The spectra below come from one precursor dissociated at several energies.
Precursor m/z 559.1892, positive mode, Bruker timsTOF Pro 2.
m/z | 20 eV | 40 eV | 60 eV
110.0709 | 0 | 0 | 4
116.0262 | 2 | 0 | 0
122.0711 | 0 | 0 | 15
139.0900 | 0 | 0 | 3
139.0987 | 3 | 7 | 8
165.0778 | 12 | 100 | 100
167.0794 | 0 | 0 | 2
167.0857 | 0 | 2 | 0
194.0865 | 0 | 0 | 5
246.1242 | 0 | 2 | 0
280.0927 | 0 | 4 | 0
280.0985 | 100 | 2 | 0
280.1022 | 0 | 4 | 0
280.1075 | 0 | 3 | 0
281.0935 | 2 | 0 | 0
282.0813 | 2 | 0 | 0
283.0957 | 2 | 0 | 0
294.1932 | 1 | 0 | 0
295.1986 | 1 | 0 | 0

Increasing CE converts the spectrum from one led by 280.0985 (C10H14N7OS+) to one led by 165.0778 (C7H9N4O+).
What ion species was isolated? [2M+H]+. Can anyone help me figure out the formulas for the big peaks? 280.0985 C10H14N7OS+; 165.0778 C7H9N4O+; 122.0711 C6H8N3+. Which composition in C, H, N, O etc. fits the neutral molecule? C10H13N7OS. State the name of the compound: 3-(5-methyl-1,3,4-thiadiazol-2-yl)-1-({5H,6H,7H-pyrrolo[2,1-c][1,2,4]triazol-3-yl}methyl)urea. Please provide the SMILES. Cc1nnc(NC(=O)NCc2nnc3n2CCC3)s1.
